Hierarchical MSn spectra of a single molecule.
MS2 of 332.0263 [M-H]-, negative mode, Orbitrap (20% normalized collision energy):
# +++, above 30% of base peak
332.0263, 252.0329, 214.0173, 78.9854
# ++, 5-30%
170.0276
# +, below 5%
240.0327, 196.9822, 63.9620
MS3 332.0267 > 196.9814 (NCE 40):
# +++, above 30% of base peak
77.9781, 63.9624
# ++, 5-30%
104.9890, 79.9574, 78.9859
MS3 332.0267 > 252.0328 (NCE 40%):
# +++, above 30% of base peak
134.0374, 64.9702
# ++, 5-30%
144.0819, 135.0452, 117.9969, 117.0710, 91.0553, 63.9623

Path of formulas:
C12H14NO6S2- -(C8H7O2)-> C4H7NO4S2-
C12H14NO6S2- -(CH4O2S)-> C11H10NO4S-
{"formula": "C12H15NO6S2", "smiles": "O=C(O)c1ccc(CS(=O)(=O)NC2CCS(=O)(=O)C2)cc1"}
